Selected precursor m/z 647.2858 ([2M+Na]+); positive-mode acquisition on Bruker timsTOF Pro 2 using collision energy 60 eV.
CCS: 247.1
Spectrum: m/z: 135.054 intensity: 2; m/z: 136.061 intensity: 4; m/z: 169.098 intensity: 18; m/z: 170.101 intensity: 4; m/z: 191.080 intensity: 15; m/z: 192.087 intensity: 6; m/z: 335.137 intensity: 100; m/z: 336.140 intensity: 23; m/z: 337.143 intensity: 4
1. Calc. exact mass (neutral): 312.1474
2. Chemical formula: C18H20N2O3
3. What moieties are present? lactam, benzene ring, piperazine
4. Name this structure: 1-ethyl-4-[2-(naphthalen-2-yloxy)ethyl]piperazine-2,3-dione
5. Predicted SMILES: CCN1CCN(CCOc2ccc3ccccc3c2)C(=O)C1=O
